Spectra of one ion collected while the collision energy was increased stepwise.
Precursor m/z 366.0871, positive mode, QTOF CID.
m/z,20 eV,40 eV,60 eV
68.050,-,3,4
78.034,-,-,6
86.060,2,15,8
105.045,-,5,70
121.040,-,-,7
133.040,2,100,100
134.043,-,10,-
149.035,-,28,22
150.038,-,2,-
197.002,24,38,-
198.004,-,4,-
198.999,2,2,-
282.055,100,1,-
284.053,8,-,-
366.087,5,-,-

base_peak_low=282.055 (C11H12N3O4S+); base_peak_high=133.040 (C7H5N2O+)
adduct	[M+H]+
fragments	282.055 C11H12N3O4S+; 197.002 C7H5N2O3S+; 149.035 C7H5N2O2+; 133.040 C7H5N2O+; 105.045 C6H5N2+; 86.060 C4H8NO+
formula	C14H15N5O5S
smiles	Cc1noc(C2CC(O)CN2S(=O)(=O)c2ccc3[nH]c(=O)[nH]c3c2)n1
